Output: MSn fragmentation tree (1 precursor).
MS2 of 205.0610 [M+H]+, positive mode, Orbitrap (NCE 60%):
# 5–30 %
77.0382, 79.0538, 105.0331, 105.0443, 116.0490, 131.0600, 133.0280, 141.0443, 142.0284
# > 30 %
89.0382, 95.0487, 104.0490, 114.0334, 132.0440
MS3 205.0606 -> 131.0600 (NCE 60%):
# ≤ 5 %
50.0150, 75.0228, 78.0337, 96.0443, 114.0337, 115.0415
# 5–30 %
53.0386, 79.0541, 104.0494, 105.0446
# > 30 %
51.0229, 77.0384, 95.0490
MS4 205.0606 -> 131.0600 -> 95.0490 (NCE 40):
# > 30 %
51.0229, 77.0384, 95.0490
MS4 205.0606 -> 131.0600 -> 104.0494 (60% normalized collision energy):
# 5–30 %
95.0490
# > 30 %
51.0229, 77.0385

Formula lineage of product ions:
C10H9N2O3+ -(C2H2O3)-> C8H7N2+ -(CHN)-> C7H6N+
FORMULA	C10H8N2O3
SMILES	O=C(O)C1=NNC(=O)C1c1ccccc1
